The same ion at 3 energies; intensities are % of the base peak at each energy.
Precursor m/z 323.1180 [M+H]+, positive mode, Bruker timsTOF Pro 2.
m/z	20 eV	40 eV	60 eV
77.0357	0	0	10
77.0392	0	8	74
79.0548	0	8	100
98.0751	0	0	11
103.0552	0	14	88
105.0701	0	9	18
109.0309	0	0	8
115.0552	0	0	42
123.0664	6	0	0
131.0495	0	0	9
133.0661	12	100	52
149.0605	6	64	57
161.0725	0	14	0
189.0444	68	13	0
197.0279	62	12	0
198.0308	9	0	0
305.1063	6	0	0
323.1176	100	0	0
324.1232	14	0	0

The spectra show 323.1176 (C14H19N4O3S+) as the strongest signal at low energy, with 79.0548 (C6H7+) taking its place at high energy.
{"fragments": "197.0279 C9H9O3S+, 133.0661 C9H9O+, 115.0552 C9H7+, 105.0701 C8H9+, 103.0552 C8H7+, 79.0548 C6H7+, 77.0392 C6H5+", "formula": "C14H18N4O3S", "smiles": "CC1Cc2cc(S(=O)(=O)NCCc3ncnn3C)ccc2O1"}
